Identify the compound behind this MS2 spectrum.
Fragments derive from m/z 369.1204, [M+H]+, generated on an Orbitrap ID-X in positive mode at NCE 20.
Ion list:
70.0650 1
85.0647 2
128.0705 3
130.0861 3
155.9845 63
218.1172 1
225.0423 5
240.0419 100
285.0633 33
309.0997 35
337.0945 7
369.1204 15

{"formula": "C17H21ClN2O5", "smiles": "COC(=O)C1CCCN1C(=O)c1cnc(OC2CCOCC2)c(Cl)c1"}
